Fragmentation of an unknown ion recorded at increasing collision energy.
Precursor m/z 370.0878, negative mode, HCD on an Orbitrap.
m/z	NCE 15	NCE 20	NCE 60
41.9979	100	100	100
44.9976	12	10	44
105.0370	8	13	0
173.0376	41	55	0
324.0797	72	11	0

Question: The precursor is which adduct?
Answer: [M+HCOO]-
Question: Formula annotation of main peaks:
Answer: 41.9979 CNO-
Question: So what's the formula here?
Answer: C14H16FN3O3S
Question: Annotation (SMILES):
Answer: CCOCCSc1nnc(CNC(=O)c2ccc(F)cc2)o1
